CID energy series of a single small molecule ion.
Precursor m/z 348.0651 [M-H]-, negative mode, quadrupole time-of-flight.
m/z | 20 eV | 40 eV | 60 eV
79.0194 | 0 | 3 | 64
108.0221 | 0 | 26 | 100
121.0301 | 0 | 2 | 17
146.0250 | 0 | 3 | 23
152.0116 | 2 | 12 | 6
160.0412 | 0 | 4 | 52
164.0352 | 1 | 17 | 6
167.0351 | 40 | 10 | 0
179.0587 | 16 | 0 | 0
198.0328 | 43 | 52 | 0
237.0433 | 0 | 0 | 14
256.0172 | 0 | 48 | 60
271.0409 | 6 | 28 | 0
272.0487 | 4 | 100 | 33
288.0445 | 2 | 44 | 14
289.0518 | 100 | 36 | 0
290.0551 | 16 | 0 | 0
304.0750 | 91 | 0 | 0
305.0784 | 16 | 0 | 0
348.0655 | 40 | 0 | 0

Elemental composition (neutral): C17H16ClNO5. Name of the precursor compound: 2-{N-[(4-chlorophenyl)methyl]-1-(2-hydroxy-5-methoxyphenyl)formamido}acetic acid. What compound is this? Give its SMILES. COc1ccc(O)c(C(=O)N(CC(=O)O)Cc2ccc(Cl)cc2)c1.
